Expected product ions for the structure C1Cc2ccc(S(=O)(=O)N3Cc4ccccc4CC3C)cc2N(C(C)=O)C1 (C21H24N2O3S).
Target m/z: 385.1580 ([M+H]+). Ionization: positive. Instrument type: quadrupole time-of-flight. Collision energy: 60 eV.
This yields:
91.0546  55 <C7H7+>; 117.0577  38 <C8H7N+>; 129.0702  26 <C10H9+>; 130.0660  33 <C9H8N+>; 131.0788  35; 132.0811  100 <C9H10N+>; 146.0603  57 <C9H8NO+>; 174.0918  44 <C11H12NO+>
Ion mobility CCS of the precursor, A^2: 186.3
